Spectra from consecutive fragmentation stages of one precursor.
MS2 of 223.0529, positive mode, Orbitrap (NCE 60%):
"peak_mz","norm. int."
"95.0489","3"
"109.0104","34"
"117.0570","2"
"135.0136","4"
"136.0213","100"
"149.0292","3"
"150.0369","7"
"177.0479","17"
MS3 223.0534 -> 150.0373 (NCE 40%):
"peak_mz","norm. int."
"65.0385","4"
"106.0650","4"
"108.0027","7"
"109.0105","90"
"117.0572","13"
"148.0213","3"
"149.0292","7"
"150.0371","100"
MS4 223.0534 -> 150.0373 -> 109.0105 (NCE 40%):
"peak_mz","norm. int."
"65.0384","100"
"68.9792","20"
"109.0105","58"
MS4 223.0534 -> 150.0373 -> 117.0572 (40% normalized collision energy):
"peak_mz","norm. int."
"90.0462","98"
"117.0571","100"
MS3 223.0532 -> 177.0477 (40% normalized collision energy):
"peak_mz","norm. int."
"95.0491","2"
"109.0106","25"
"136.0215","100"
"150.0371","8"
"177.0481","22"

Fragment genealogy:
C10H11N2O2S+ -(CH2O2)-> C9H9N2S+
{"adduct": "[M+H]+", "formula": "C10H10N2O2S", "smiles": "CN(CC(=O)O)c1nc2ccccc2s1"}
